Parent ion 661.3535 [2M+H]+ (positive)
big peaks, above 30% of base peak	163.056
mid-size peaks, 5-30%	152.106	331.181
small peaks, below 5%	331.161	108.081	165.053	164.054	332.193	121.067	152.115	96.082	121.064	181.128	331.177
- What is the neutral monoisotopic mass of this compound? 330.1744
- What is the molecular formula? C19H23FN2O2
- Connectivity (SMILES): Cc1c(CNC(=O)C2CC2C2CCNCC2)oc2ccc(F)cc12
- Instrument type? Bruker timsTOF Pro 2
- Energy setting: 60 eV
- Collision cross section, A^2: 251.6
